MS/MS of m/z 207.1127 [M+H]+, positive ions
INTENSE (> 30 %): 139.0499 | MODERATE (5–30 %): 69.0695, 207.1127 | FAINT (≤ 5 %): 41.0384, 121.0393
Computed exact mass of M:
206.1055
Possible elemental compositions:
C11H14N2O2 (-0.5 ppm), C6H15ClN6 (+3.6 ppm)
Assigned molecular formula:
C11H14N2O2
What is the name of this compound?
2-(CYCLOPENTYLAMINO)ISONICOTINIC ACID
Proposed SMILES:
C1CCCC1Nc1cc(C(=O)O)ccn1
Instrument:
Orbitrap ID-X
Energy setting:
NCE 30%
